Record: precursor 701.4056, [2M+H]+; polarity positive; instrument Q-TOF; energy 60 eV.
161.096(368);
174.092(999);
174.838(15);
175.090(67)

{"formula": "C22H26N2O2", "smiles": "CC1(C)Cc2cccc(CNCc3ccc(N4CCCC4=O)cc3)c2O1", "name": "1-[4-({[(2,2-dimethyl-2,3-dihydro-1-benzofuran-7-yl)methyl]amino}methyl)phenyl]pyrrolidin-2-one"}
